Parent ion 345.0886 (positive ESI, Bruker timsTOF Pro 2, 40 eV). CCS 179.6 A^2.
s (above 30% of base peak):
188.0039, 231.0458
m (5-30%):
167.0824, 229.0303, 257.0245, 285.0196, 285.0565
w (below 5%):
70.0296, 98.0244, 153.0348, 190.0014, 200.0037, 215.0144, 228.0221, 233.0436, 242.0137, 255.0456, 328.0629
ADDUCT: [M+H]+
FORMULA: C14H18Cl2N4O2
SMILES: NC(=O)NCCC(=O)N1CCN(c2c(Cl)cccc2Cl)CC1
